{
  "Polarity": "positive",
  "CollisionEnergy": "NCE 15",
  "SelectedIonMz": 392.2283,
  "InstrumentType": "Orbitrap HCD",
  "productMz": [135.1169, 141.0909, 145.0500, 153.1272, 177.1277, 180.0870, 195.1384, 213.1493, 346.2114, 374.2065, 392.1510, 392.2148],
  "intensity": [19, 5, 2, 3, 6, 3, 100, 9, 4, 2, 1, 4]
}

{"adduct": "[M+NH4]+", "formula": "C18H30O8", "np_class": "Fatty acids; Octadecanoids; Jasmonic acids", "groups": "carboxylic acid, alcohol, glycoside", "smiles": "CCC=CCC1C(CC(=O)O)CCC1OC1OC(CO)C(O)C(O)C1O", "reported_from": "Perilla frutescens"}
